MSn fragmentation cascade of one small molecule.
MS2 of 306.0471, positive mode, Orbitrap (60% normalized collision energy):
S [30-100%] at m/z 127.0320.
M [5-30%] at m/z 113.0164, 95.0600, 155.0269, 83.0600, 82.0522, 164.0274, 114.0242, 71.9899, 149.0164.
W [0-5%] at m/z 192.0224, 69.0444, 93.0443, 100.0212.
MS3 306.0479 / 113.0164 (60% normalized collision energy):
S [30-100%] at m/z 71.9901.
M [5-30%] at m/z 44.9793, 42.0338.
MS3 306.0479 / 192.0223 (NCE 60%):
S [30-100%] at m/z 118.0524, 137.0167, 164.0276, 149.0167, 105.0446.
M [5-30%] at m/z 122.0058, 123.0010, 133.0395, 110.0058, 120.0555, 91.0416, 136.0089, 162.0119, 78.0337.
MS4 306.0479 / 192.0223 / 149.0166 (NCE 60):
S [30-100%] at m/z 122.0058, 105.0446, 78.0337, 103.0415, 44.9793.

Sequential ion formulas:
C12H12N5OS2+, minus C8H7N3OS gives C4H5N2S+
C12H12N5OS2+, minus C4H6N2S gives C8H6N3OS+, minus CHNO gives C7H5N2S+
1. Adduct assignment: [M+H]+
2. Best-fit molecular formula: C12H11N5OS2
3. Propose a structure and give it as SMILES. Cn1ccnc1SCC(=O)Nc1cccc2nsnc12
